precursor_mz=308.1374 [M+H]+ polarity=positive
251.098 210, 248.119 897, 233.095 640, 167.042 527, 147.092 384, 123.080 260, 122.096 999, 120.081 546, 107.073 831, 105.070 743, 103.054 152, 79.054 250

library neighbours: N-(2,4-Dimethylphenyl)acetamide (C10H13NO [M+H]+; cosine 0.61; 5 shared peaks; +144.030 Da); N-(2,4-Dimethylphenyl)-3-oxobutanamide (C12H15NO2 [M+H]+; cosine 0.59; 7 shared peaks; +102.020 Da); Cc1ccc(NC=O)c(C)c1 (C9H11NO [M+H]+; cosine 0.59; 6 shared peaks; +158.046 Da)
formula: C16H16F3N3
fragments: 248.119 C16H14N3+; 122.096 C8H12N+; 120.081 C8H10N+; 107.073 C7H9N+; 105.070 C8H9+
smiles: Cc1cc(C)cc(NC(N)=Nc2ccccc2C(F)(F)F)c1
name: 1A-116
instrument: Orbitrap ID-X
collision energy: NCE 60%
